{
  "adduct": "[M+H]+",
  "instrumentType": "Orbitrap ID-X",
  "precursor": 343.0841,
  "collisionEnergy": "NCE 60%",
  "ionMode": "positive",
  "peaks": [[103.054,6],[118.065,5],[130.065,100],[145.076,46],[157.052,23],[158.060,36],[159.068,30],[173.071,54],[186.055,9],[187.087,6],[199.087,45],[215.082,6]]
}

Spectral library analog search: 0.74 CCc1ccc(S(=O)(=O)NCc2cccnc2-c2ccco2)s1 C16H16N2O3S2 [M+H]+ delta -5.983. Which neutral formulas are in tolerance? C18H15ClN2O3 (-0.9 ppm), C15H19Cl2F3O (+0.9 ppm), C12H16F2O9 (+1.7 ppm); 48 CHNOPSFCl formulas within 5 ppm. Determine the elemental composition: C18H15ClN2O3. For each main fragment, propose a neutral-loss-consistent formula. 199.087 C12H11N2O+; 173.071 C10H9N2O+; 158.060 C10H8NO+; 145.076 C9H9N2+; 130.065 C9H8N+. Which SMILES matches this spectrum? c1(-c2ncccc2CNC(=O)COc2ccc(Cl)cc2)ccco1.
